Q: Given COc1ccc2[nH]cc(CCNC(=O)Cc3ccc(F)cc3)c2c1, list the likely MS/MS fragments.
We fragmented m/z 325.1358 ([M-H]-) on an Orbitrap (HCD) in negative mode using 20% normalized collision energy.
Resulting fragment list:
TALL, > 30 %: m/z 325.1355 [C19H18FN2O2-]
MEDIUM, 5–30 %: m/z 310.1121 [C18H15FN2O2-], 189.1028 [C11H13N2O-], 41.9981 [CNO-]
SHORT, ≤ 5 %: m/z 215.0823 [C12H11N2O2-]
